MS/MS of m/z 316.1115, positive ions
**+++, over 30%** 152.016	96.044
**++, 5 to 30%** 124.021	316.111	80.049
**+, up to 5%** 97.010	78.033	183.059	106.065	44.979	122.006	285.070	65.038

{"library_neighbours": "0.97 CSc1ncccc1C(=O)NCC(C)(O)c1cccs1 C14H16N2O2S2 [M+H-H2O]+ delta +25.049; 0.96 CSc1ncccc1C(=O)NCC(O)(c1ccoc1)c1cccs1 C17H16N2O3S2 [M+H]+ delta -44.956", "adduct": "[M+H]+", "formula": "C16H17N3O2S", "fragments": "152.016 C7H6NOS+; 124.021 C6H6NS+; 80.049 C5H6N+", "smiles": "CNC(=O)Cc1ccc(NC(=O)c2cccnc2SC)cc1", "instrument": "Orbitrap ID-X", "collision_energy": "stepped or merged NCE 15/20/30/60"}
